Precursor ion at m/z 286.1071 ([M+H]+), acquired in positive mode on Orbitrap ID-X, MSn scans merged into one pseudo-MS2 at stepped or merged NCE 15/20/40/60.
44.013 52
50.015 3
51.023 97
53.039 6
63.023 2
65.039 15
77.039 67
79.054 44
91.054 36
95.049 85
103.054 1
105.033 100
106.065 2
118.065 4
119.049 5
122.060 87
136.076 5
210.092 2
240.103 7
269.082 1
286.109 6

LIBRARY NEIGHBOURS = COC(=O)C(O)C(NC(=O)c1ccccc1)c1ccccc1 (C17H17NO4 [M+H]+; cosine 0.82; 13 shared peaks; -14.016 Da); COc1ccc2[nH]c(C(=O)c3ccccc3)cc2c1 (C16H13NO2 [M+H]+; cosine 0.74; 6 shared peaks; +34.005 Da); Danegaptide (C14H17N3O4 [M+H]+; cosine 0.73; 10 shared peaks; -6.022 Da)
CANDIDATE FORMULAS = C16H15NO4 (-1.0 ppm), C11H16ClN5O2 (+2.0 ppm), C11H24ClNOS2 (+3.6 ppm), C10H21Cl2N3O2 (-4.4 ppm); 16 CHNOPSFCl formulas within 5 ppm
FORMULA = C16H15NO4
PRECURSOR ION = C16H16NO4+
DIAGNOSTIC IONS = 105.033 = benzoyl; 91.054 = benzyl/tropylium; 77.039 = phenyl
RDBE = 10
SMILES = O=C(NC(c1ccccc1)C(O)C(=O)O)c1ccccc1
